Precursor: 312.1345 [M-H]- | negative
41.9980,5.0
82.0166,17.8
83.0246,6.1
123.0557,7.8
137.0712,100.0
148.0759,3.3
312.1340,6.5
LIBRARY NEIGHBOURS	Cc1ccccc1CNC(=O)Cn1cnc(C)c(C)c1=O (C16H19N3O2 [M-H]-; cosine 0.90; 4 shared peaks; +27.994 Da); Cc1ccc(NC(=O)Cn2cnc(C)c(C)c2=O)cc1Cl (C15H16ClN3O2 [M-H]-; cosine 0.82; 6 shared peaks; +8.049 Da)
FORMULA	C17H19N3O3
FRAGMENTS	148.0759 C9H10NO-; 137.0712 C7H9N2O-; 123.0557 C6H7N2O-; 41.9980 CNO-
GROUPS	amide, benzene ring, pyrimidine
SMILES	Cc1ncn(CC(=O)NCC2COc3ccccc32)c(=O)c1C
INSTRUMENT	Orbitrap ID-X
COLLISION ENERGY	NCE 30
